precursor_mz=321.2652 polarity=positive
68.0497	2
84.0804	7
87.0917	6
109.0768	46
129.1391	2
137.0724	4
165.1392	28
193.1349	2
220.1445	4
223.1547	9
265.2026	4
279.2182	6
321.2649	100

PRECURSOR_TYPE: [M+H]+
Determine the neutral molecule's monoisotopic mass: 320.2576
Which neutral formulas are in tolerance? C18H32N4O (+1.0 ppm), C15H33FN4O2 (-2.6 ppm), C17H36O5 (+5.1 ppm), C18H37FOS (+9.4 ppm); 8 CHNOPSFCl formulas within 10 ppm
Elemental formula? C18H32N4O
MS2 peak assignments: 223.1547 C11H19N4O+, 165.1392 C10H17N2+, 109.0768 C6H9N2+, 87.0917 C4H11N2+, 84.0804 C5H10N+
Compound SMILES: Cc1nn(CC(C)C)c(C)c1CC(=O)N1CC(C)C(N(C)C)C1
Instrument: Bruker timsTOF Pro 2
CE: 20/40/60 eV combined
Collision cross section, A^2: 188.7
